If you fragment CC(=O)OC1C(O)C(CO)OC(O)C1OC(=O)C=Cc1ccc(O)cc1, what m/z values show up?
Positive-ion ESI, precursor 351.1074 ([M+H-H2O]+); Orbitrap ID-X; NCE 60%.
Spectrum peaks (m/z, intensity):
Dominant, > 30 %	91.054	119.049	147.044
Intermediate, 5–30 %	69.033
Minor, ≤ 5 %	43.018	81.033
